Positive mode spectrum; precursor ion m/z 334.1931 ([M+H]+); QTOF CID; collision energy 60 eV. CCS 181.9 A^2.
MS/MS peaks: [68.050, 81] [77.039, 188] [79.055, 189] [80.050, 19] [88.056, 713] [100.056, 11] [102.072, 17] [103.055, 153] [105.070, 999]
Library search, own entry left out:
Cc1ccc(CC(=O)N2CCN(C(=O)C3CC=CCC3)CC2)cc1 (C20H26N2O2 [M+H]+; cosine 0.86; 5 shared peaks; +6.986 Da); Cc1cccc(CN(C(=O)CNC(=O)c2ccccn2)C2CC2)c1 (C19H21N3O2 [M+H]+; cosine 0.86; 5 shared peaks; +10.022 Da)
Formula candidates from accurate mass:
C18H24FN3O2 (+1.7 ppm), C16H29FNO3P (-3.3 ppm), C11H21F2N9O (+6.3 ppm); 27 CHNOPSFCl formulas within 10 ppm
Which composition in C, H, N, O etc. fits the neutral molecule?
C18H24FN3O2
Identify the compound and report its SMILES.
Cc1ccc(CN(C(=O)CN2CC(F)CC2C(N)=O)C2CC2)cc1
